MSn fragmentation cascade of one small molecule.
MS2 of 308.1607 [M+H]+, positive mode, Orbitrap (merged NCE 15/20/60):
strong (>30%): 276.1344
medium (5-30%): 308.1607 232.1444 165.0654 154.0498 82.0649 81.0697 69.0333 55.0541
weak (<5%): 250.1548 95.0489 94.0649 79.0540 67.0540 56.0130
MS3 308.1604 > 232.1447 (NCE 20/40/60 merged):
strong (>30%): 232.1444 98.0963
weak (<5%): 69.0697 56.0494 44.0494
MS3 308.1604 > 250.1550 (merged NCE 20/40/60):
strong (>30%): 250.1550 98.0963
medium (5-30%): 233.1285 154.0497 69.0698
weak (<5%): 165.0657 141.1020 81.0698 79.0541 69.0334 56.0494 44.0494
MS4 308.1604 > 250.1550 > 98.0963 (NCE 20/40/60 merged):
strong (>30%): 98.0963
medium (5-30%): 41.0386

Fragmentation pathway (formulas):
C15H22N3O4+ -(C2H4O3)-> C13H18N3O+
C15H22N3O4+ -(C2H2O2)-> C13H20N3O2+ -(C7H8N2O2)-> C6H12N+
Chemical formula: C15H21N3O4
Annotation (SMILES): COC(=O)N1CCC(CNC(=O)c2cc(C3CC3)on2)CC1
